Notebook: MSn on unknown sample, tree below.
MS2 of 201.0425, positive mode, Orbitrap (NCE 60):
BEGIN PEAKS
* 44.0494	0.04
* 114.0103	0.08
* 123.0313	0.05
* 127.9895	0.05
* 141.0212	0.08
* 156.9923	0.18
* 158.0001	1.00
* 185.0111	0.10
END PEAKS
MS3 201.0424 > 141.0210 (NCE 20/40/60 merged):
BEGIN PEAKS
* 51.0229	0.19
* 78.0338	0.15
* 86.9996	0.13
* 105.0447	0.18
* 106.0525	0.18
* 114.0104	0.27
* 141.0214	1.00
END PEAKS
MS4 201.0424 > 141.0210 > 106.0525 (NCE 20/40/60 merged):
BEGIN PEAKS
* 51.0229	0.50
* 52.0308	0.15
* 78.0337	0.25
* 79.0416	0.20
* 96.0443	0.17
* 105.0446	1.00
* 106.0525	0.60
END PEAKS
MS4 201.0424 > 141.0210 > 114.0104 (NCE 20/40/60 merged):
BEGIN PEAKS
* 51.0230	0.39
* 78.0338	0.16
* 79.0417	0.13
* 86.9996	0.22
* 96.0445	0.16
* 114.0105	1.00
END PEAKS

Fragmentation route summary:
C8H10ClN2O2+ -(C2H4O2)-> C6H6ClN2+ -(Cl)-> C6H6N2+
C8H10ClN2O2+ -(C2H4O2)-> C6H6ClN2+ -(CHN)-> C5H5ClN+
{"adduct": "[M+H]+", "formula": "C8H9ClN2O2", "smiles": "c1c(C(=O)O)cnc(N(C)C)c1Cl"}
